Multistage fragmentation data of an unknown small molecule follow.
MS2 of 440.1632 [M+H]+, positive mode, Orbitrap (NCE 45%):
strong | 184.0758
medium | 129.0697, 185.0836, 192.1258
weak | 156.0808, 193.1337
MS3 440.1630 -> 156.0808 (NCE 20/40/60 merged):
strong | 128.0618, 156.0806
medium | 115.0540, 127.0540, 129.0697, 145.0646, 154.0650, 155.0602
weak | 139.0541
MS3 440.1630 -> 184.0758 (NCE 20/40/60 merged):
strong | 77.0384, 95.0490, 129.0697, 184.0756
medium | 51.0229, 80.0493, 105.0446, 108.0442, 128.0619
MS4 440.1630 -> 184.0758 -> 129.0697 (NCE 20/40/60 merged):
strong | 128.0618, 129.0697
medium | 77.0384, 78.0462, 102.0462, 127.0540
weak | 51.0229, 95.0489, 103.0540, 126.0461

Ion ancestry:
C23H26N3O4S+ -(C12H16N2O4S)-> C11H10N+
C23H26N3O4S+ -(C11H16N2O3S)-> C12H10NO+ -(C2HNO)-> C10H9+
Question: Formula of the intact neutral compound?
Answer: C23H25N3O4S
Question: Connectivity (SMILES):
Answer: CC(C)N1CCCn2cc(S(=O)(=O)Nc3ccc(Oc4ccccc4)cc3)cc2C1=O
Question: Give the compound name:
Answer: 1-OXO-N-(4-PHENOXYPHENYL)-2-(PROPAN-2-YL)-1H,2H,3H,4H,5H-PYRROLO[1,2-A][1,4]DIAZEPINE-8-SULFONAMIDE
